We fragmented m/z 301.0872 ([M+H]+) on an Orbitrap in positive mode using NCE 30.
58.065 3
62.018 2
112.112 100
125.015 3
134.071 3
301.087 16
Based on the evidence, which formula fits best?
C14H18Cl2N2O
Signature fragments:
125.015 = chlorobenzyl
Assigned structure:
O=C(CN1CCCCCC1)Nc1cc(Cl)ccc1Cl
